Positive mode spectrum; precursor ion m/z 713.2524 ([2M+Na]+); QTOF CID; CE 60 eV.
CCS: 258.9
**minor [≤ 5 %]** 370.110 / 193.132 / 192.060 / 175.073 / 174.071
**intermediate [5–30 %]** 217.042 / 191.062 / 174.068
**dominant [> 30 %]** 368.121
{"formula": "C18H20FN3OS", "fragments": "191.062 C10H8FN2O+", "name": "1-[cyclopropyl(4-methyl-1,3-thiazol-2-yl)methyl]-3-[1-(2-fluorophenyl)cyclopropyl]urea", "smiles": "Cc1csc(C(NC(=O)NC2(c3ccccc3F)CC2)C2CC2)n1"}
